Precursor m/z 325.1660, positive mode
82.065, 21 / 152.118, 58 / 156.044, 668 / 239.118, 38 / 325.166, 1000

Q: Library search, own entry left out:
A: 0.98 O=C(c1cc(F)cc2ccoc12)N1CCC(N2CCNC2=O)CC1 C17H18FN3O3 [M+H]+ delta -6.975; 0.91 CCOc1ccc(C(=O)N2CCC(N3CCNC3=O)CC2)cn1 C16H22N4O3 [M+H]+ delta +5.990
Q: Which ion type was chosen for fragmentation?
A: [M+H]+
Q: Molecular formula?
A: C18H20N4O2
Q: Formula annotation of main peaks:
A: 239.118 C15H15N2O+; 156.044 C10H6NO+; 152.118 C8H14N3+
Q: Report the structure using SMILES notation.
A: O=C(c1cncc2ccccc12)N1CCC(N2CCNC2=O)CC1
Q: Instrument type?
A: Orbitrap ID-X
Q: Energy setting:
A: 20% (normalized)
